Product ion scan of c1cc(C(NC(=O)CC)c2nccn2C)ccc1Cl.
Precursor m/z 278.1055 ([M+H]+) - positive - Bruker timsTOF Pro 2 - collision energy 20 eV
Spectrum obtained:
**above 30% of base peak** 205.0534 [C11H10ClN2+]
**5-30%** 170.0844 [C11H10N2+],278.1061 [C14H17ClN3O+]
**below 5%** 83.0604 [C4H7N2+]
Collision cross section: 164.1
